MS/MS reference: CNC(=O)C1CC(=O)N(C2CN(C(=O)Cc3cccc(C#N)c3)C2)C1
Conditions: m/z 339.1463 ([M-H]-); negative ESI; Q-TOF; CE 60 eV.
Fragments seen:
82.0313 : 7
84.0457 : 100
102.0350 : 4
112.0400 : 99
114.0355 : 6
116.0472 : 6
142.0301 : 24
